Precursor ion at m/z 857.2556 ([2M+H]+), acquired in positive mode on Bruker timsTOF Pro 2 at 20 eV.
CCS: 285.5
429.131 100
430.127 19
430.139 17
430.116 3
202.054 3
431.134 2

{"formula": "C22H16N6O4", "fragments": "429.131 C22H17N6O4+"}
